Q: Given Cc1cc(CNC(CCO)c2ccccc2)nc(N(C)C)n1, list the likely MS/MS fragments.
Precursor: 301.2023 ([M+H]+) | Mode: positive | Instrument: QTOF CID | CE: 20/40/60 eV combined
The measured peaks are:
W [0-5%]: [115.0548 138.1030 165.1142]
M [5-30%]: [77.0394 79.0552 103.0550 117.0707 135.0814 150.1034]
S [30-100%]: [91.0550 105.0706 167.1301 301.2034]
CCS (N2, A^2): 173.1
